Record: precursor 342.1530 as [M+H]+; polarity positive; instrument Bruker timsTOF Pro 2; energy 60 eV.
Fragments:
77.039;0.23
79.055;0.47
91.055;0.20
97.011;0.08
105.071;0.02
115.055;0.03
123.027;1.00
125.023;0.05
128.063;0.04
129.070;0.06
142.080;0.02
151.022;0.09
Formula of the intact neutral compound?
C20H23NO2S
Output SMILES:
c1csc(C(=O)NCC2(c3ccccc3)CCOCC2)c1C1CC1
